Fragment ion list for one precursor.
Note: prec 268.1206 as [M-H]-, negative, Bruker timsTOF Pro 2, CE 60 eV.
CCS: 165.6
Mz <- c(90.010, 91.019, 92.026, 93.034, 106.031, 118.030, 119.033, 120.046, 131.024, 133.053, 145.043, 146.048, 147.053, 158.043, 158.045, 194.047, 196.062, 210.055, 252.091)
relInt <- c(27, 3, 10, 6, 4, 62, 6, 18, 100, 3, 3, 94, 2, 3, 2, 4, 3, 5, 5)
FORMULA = C14H15N5O
SMILES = COc1cccc(CNc2ncnc3c2cnn3C)c1
NAME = N-[(3-methoxyphenyl)methyl]-1-methyl-1H-pyrazolo[3,4-d]pyrimidin-4-amine
